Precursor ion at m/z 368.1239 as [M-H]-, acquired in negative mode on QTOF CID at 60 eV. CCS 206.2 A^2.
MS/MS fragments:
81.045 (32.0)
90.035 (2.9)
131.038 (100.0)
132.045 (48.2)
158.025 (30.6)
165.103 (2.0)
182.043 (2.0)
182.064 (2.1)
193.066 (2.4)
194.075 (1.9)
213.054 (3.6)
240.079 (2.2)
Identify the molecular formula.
C19H19N3O5
Molecular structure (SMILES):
Cc1c(C(=O)Nc2ccc3oc(C(=O)O)cc3c2)cnn1C1CCOCC1
